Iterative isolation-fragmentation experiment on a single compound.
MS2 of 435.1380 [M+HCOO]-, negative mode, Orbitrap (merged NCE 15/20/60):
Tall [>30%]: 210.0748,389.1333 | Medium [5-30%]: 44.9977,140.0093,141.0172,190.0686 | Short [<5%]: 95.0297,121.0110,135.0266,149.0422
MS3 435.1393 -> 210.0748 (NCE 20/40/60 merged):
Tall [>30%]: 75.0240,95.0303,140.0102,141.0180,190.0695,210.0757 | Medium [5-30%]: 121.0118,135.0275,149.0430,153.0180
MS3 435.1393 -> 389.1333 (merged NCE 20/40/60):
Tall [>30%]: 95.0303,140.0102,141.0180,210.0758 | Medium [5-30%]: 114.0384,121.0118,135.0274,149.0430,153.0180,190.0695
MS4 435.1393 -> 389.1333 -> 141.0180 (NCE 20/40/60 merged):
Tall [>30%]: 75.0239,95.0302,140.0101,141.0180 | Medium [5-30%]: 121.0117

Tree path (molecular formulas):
C21H24FN2O5S- -(C10H11NO5)-> C11H13FNS-
C21H24FN2O5S- -(CH2O2)-> C20H22FN2O3S- -(C13H16N2O3)-> C7H6FS-
MolecularFormula: C20H23FN2O3S
Structure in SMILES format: C1CC(c2ccccc2F)SCCN1C(=O)Nc1ccc(OC)c(OC)c1
